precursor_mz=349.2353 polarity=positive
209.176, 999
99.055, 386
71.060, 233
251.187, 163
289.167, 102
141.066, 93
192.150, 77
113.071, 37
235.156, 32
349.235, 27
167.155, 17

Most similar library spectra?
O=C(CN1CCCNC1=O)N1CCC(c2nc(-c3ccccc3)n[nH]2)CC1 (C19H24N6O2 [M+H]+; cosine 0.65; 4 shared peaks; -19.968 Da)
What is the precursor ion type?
[M+H]+
So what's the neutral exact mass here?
348.2274
Empirical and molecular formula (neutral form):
C17H28N6O2
Main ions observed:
289.167 C15H21N4O2+, 251.187 C13H23N4O+, 209.176 C11H21N4+, 192.150 C11H18N3+, 141.066 C6H9N2O2+, 113.071 C5H9N2O+, 99.055 C4H7N2O+, 71.060 C3H7N2+
Write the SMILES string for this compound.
C1CNC(CC(=O)NN=Cc2c(C)nn(CCCCC)c2C)C(=O)N1
Instrument:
Orbitrap ID-X
CE:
NCE 30%
